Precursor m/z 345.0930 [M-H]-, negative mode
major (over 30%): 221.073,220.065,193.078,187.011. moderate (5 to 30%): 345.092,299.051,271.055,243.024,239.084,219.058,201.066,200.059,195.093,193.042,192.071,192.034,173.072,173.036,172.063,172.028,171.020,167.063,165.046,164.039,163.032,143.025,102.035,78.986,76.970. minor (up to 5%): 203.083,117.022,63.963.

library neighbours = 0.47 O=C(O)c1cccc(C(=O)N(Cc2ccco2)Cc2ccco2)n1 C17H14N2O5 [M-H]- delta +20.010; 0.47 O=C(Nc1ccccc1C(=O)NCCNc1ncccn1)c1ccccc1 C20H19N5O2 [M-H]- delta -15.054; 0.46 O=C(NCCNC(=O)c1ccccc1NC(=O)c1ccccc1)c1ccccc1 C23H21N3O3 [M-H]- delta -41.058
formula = C14H19FN2O5S
fragments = 243.024 C9H8FN2O3S-; 239.084 C11H12FN2O3-; 221.073 C11H10FN2O2-; 201.066 C11H9N2O2-; 193.078 C10H10FN2O-; 187.011 C7H6FNO2S-; 173.072 C10H9N2O-; 78.986 CH3O2S-
smiles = CCOC(=O)CN(CC)C(=O)c1ccc(F)c(NS(C)(=O)=O)c1
instrument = Bruker timsTOF Pro 2
collision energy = 40 eV
ccs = 176.6
